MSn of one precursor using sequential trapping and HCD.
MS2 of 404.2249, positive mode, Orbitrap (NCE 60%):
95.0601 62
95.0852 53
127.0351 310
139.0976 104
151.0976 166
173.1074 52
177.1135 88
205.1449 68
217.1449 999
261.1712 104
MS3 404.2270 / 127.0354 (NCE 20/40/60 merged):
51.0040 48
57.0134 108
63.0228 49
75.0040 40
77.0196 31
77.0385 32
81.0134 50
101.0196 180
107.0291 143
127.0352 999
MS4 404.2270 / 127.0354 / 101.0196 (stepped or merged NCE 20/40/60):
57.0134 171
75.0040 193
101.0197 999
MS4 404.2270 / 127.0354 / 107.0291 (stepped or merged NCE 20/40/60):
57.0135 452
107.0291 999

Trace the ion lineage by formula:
C21H28F2N5O+, minus C14H23N5O gives C7H5F2+, minus C2H2 gives C5H3F2+
C21H28F2N5O+, minus C14H23N5O gives C7H5F2+, minus FH gives C7H4F+
{"adduct": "[M+H]+", "formula": "C21H27F2N5O", "smiles": "CCNc1cc(N2CCCC(CCC(=O)NCc3cc(F)cc(F)c3)C2)ncn1"}
